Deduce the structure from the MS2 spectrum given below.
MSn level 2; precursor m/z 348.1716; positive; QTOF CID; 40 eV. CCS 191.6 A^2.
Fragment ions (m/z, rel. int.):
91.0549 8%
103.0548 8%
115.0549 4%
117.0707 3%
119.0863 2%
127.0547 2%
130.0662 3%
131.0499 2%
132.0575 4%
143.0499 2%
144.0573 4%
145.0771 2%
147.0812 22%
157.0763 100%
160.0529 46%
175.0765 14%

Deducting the [M+H]+ adduct from the precursor gives 348.1716 - 1.0073 = 347.1643 Da.
51 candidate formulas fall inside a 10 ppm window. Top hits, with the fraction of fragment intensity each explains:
C18H22FN3O3 -0.6 ppm, 100%
C21H21N3O2 +2.7 ppm, 100%
C18H25N3O2S -7.0 ppm, 100%
Tie-break: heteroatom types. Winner C21H21N3O2 (+2.7 ppm, RDBE 13); runner-up C18H22FN3O3 needs more element kinds.
The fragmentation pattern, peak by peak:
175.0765 C11H11O2+, loss of C10H11N3
160.0529 C8H6N3O+, loss of C13H16O
157.0763 C10H9N2+, loss of C11H13NO2
147.0812 C10H11O+, loss of C11H11N3O
91.0549 C7H7+, loss of C14H15N3O2; benzyl/tropylium
The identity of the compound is COc1ccccc1C1CC1C(=O)NCc1ncc(-c2ccccc2)[nH]1, formula C21H21N3O2.
